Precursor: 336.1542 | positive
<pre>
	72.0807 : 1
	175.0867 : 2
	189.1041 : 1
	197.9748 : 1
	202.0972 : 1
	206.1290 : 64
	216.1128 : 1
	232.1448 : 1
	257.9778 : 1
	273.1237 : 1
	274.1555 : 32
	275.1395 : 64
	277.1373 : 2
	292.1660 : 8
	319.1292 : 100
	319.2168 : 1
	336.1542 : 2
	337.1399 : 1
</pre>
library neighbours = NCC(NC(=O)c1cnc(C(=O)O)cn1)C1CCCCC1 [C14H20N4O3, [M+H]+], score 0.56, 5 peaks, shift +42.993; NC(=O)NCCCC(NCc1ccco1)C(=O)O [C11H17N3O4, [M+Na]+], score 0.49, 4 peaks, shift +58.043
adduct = [M+H]+
candidate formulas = C12H25F3NO4P (-1.2 ppm), C16H21N3O5 (-3.6 ppm), C11H25Cl2F2N5 (+4.2 ppm); 22 CHNOPSFCl formulas within 5 ppm
formula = C16H21N3O5
fragments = 319.1292 C16H19N2O5+; 292.1660 C15H22N3O3+; 275.1395 C15H19N2O3+; 274.1555 C15H20N3O2+; 206.1290 C11H16N3O+
groups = carboxylic acid, amide, methoxy, aniline nitrogen, benzene ring, piperazine
smiles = COC(C)(C(=O)O)C(=O)N1CCN(c2ccc(C(N)=O)cc2)CC1
instrument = Orbitrap ID-X
collision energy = NCE 15
